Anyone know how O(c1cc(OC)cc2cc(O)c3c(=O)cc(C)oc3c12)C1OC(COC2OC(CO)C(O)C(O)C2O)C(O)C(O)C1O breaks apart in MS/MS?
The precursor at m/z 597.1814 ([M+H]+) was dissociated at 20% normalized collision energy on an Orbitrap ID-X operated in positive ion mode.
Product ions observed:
145.0493/22 = C6H9O4+
273.0759/1000 = C15H13O5+
435.1284/812 = C21H23O10+
